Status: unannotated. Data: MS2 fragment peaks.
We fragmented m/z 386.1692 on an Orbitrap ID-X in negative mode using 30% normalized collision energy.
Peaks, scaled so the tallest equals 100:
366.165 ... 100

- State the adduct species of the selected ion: [M-H]-
- Neutral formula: C18H24F3N3O3
- Substructures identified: amide, tertiary amine, piperidine, furan, trifluoromethyl
- Structure, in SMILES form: O=C(NC1CCN(C(=O)c2ccoc2)CC1)C1CCCN(CC(F)(F)F)C1
